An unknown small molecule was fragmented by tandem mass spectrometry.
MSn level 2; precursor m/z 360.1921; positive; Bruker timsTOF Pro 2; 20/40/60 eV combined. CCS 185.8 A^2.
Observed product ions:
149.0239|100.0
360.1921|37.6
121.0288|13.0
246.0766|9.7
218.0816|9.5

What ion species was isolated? [M+H]+
Formula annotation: C19H25N3O4
Which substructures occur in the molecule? amide, secondary amine, benzene ring, pyrrolidine
Report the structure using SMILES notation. C1CCN(C(=O)c2ccc3c(c2)OCO3)C1C(=O)NCCC1CCNC1
